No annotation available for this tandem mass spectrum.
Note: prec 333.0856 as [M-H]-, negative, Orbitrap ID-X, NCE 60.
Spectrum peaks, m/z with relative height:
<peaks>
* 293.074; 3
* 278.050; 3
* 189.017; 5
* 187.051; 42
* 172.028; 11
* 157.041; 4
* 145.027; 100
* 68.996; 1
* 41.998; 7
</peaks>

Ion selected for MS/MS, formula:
C17H12F3N2O2-
Interpret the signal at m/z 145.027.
C7H4F3-
Loss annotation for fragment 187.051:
C7H5F3
Assigned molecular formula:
C17H13F3N2O2
Give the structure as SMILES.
CN1C(=O)Cc2cc(NC(=O)c3ccccc3C(F)(F)F)ccc21
